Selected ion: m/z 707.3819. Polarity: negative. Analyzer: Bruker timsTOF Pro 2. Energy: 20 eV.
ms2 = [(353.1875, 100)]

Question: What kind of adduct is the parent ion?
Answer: [2M-H]-
Question: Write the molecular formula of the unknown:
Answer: C21H26N2O3
